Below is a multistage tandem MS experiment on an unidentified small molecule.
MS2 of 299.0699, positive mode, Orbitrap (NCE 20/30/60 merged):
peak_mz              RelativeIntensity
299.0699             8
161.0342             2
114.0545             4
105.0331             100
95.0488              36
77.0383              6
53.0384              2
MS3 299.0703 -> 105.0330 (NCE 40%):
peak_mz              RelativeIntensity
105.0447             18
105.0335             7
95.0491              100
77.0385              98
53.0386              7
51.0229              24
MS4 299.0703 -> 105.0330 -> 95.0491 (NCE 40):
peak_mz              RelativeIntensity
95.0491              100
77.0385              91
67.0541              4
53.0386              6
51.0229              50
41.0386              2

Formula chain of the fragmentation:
C12H15N2O5S+ -(C5H10N2O4S)-> C7H5O+
Question: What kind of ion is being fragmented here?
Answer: [M+H]+
Question: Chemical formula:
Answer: C12H14N2O5S
Question: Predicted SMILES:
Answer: O=C(O)CNS(=O)(=O)C1CN(C(=O)c2ccccc2)C1
